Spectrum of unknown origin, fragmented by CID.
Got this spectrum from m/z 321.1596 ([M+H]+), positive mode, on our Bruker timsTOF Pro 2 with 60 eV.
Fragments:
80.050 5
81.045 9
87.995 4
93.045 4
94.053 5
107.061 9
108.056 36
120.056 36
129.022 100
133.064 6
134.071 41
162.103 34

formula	C15H21ClN6
smiles	CN(Cc1c(Cl)cnn1C)C1CCCN(c2cccnn2)C1
